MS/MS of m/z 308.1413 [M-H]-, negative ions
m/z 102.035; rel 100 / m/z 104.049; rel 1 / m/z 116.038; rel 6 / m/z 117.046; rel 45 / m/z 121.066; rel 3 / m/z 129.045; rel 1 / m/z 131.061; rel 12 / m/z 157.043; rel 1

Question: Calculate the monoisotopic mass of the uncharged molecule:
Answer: 309.1477
Question: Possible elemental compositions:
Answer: C11H19N9S (+0.5 ppm), C9H21FN7O2P (+2.4 ppm), C18H19N3O2 (+2.7 ppm), C15H20F5N (-9.8 ppm), C12H24ClN3O4 (+9.8 ppm); 26 CHNOPSFCl formulas within 10 ppm
Question: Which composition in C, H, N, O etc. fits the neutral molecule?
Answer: C18H19N3O2
Question: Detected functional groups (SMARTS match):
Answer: amide; methoxy; aniline nitrogen; nitrile; benzene ring
Question: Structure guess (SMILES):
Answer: COCc1cccc(CNC(=O)CNc2ccc(C#N)cc2)c1
Question: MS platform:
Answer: Bruker timsTOF Pro 2
Question: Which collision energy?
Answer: 40 eV
Question: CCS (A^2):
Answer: 182.5
